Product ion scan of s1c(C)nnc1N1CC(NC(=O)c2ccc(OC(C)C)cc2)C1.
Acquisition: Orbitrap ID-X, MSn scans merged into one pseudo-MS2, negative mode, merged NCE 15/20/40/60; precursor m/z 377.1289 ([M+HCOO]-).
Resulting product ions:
331.123 : 100
57.975 : 31
106.042 : 27
44.998 : 24
99.002 : 24
160.040 : 13
204.103 : 12
67.030 : 10
